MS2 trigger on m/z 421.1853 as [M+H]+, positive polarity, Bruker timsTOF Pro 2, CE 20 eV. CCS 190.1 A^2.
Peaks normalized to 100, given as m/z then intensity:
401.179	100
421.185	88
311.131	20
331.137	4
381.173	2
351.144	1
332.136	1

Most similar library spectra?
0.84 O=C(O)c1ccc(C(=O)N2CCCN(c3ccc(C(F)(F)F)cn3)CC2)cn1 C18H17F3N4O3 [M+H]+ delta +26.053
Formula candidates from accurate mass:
C14H30ClFN4O7 (-1.6 ppm), C21H23F3N4O2 (+1.7 ppm), C14H34FN4O3PS2 (-3.3 ppm), C18H32N2O5S2 (+6.6 ppm), C23H26F2O5 (+7.6 ppm); 148 CHNOPSFCl formulas within 10 ppm
Based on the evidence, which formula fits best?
C21H23F3N4O2
Give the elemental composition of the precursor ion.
C21H24F3N4O2+
What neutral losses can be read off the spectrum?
FH (hydrogen fluoride) to 401.179
Compound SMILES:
CC(C)C(=O)Nc1cc(C(=O)N2CCN(c3ccc(C(F)(F)F)cc3)CC2)ccn1
Which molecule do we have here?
2-methyl-N-(4-{4-[4-(trifluoromethyl)phenyl]piperazine-1-carbonyl}pyridin-2-yl)propanamide
